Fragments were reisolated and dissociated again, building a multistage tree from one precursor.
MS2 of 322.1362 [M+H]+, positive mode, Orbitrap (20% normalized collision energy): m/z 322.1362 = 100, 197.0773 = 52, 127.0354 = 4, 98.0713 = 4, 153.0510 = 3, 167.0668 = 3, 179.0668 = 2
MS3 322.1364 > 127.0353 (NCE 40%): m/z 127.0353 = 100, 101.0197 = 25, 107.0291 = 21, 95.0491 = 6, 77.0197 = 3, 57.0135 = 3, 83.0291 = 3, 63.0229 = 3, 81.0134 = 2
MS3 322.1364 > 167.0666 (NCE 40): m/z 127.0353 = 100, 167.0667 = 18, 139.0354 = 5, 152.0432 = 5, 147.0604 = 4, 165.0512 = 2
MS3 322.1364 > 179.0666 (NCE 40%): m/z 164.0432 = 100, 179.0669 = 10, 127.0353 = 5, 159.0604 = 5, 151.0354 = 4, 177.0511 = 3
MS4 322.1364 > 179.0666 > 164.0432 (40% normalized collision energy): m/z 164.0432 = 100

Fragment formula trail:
C16H18F2N3O2+ -(C9H13N3O2)-> C7H5F2+
C16H18F2N3O2+ -(C6H9N3O2)-> C10H9F2+
C16H18F2N3O2+ -(C5H9N3O2)-> C11H9F2+ -(CH3)-> C10H6F2+
Formula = C16H17F2N3O2
Smiles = Cn1cc(NC(=O)C2(c3ccc(F)cc3F)CCOCC2)cn1
Name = 4-(2,4-difluorophenyl)-N-(1-methyl-1H-pyrazol-4-yl)oxane-4-carboxamide
